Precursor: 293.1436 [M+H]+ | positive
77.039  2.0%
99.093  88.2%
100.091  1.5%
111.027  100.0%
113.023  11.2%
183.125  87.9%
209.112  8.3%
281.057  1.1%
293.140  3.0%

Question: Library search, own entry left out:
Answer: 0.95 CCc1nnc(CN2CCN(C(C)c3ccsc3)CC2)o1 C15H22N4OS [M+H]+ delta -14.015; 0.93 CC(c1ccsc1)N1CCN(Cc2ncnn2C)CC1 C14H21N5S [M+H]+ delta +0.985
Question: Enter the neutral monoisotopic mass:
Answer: 292.1358
Question: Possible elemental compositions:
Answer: C14H20N4OS (+1.9 ppm), C13H22ClFN2O2 (+3.2 ppm), C9H20F4N4S (+6.3 ppm), C15H21N2O2P (+7.7 ppm), C8H20ClF3N6 (-9.2 ppm); 24 CHNOPSFCl formulas within 10 ppm
Question: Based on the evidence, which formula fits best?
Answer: C14H20N4OS
Question: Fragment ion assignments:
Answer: 209.112 C11H17N2S+; 183.125 C8H15N4O+; 111.027 C6H7S+; 99.093 C5H11N2+
Question: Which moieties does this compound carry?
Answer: tertiary amine; piperazine; thiophene
Question: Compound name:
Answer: 1-[(5-methyl-1,3,4-oxadiazol-2-yl)methyl]-4-[1-(thiophen-3-yl)ethyl]piperazine
Question: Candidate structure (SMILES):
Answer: Cc1nnc(CN2CCN(C(C)c3ccsc3)CC2)o1
Question: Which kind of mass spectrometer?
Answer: Bruker timsTOF Pro 2
Question: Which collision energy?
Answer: 20 eV
Question: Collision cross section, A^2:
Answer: 163.0
